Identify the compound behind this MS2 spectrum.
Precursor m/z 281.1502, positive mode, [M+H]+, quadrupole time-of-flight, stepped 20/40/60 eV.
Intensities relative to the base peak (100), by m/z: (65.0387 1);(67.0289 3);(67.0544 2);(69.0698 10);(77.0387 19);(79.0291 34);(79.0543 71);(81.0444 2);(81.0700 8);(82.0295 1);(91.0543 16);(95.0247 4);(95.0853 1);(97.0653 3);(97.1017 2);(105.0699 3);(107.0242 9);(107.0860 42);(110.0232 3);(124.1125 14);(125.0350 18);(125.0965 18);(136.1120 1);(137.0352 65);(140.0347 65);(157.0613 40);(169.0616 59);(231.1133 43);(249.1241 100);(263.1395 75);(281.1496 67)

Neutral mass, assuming [M+H]+: 281.1502 - 1.0073 = 280.1429 Da.
19 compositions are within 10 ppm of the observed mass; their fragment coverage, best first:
C14H20N2O4 +2.2 ppm, 94%
C12H22F2N2OS +3.0 ppm, 71%
C8H21N6O3P +5.9 ppm, 59%
Peak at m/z 137.0352: consistent with C6H5N2O2+ from C14H20N2O4, impossible for C12H22F2N2OS.
Top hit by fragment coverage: C14H20N2O4 [+2.2 ppm, RDBE 6]
Interpretation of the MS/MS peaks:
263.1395 C14H19N2O3+, loss of water (H2O)
249.1241 C13H17N2O3+, loss of methanol (CH4O)
140.0347 C6H6NO3+, loss of C8H15NO
137.0352 C6H5N2O2+, loss of C8H16O2
79.0543 C6H7+, loss of C8H14N2O4
Fragment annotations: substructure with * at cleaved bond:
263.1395 *C1CCN(C(=O)c2conc2COC)C12CCCC2
249.1241 *Cc1nocc1C(=O)N1CCC(O)C12CCCC2
140.0347 *C(=O)c1conc1COC
Match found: C14H20N2O4 / COCc1nocc1C(=O)N1CCC(O)C12CCCC2
Be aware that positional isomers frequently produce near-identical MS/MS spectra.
